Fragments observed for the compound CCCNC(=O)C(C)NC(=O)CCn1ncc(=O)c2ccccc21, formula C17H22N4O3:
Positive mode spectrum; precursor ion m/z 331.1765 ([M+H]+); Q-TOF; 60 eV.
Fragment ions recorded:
INTENSE, above 30% of base peak:
132.0452
MODERATE, 5-30%:
77.0387 [C6H5+], 86.0967 [C5H12N+], 104.0502, 105.0340, 147.0562 [C8H7N2O+], 159.0565 [C9H7N2O+]
